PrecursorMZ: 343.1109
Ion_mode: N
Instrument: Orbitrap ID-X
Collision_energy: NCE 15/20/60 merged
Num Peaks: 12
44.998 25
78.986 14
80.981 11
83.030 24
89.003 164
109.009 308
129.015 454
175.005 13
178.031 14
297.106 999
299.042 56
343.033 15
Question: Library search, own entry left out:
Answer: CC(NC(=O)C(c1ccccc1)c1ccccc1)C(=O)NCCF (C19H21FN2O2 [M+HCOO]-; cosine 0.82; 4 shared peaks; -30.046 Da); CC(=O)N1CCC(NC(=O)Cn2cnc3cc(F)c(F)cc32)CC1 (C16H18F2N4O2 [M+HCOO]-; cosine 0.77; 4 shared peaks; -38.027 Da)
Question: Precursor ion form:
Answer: [M+HCOO]-
Question: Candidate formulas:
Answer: C14H16F2N2O3 (-0.7 ppm), C10H15FN8S (+0.9 ppm), C9H17ClF2N6O (+2.2 ppm); 20 CHNOPSFCl formulas within 5 ppm
Question: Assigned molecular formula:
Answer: C14H16F2N2O3
Question: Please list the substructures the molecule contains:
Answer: amide; lactam; phenol; benzene ring; aryl fluoride
Question: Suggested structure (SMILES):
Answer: CC(CN1CCCC1=O)NC(=O)c1c(F)ccc(O)c1F
